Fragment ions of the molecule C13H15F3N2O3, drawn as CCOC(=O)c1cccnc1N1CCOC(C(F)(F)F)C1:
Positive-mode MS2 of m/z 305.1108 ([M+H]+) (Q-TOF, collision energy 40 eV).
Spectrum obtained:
131.061 <48>; 145.077 <55>; 161.072 <41>; 181.058 <35>; 189.048 <40>; 193.058 <43>; 201.060 <31>; 209.054 <42>; 229.060 <90>; 231.075 <100>; 241.059 <35>; 259.070 <95>
CCS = 161.0
